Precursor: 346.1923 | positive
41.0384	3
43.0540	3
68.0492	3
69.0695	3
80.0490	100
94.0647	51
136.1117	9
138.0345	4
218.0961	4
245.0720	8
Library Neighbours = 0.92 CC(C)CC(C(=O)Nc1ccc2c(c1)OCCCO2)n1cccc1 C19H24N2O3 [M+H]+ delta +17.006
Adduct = [M+H]+
Neutral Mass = 345.1853
Formula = C19H24FN3O2
Rdbe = 9
Smiles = CN(C)C(=O)c1cc(NC(=O)C(CC(C)C)n2cccc2)ccc1F
Instrument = Orbitrap ID-X
Collision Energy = NCE 60%
